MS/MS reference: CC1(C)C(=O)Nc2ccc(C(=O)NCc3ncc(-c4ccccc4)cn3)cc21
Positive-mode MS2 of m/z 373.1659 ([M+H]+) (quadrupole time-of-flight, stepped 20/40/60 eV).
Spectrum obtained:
mz,intensity
117.058,7
132.081,4
145.053,5
160.076,20
173.048,5
188.071,100
373.167,9
Collision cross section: 203.2
